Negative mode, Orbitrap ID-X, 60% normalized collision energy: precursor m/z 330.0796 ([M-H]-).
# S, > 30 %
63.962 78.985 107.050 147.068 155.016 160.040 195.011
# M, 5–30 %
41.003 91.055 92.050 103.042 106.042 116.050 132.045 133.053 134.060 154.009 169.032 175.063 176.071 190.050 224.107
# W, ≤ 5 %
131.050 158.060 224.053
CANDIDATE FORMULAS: C11H18N5O3PS (+0.2 ppm), C14H15F2NO6 (+0.4 ppm), C17H17NO4S (-2.9 ppm), C11H16F3NO7 (-3.1 ppm), C11H22ClNO6S (+3.7 ppm); 36 CHNOPSFCl formulas within 5 ppm
FORMULA: C17H17NO4S
NAME: N-(4-{2-[(4-methylphenyl)sulfonyl]acetyl}phenyl)acetamide
SMILES: CC(=O)Nc1ccc(C(=O)CS(=O)(=O)c2ccc(C)cc2)cc1
